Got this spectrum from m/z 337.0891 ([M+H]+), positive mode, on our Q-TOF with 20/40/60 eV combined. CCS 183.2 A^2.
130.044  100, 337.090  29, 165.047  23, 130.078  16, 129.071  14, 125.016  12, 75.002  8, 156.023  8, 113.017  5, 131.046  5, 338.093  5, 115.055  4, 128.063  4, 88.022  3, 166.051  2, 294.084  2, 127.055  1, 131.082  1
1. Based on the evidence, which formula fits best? C15H17ClN4OS
2. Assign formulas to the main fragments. 156.023 C5H6N3OS+, 130.078 C10H10+, 130.044 C4H8N3S+, 129.071 C10H9+, 128.063 C10H8+, 125.016 C7H6Cl+, 115.055 C9H7+, 113.017 C4H5N2S+
3. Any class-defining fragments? 125.016 = chlorobenzyl
4. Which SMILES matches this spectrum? CCc1nnc(NC(=O)NC(c2ccc(Cl)cc2)C2CC2)s1
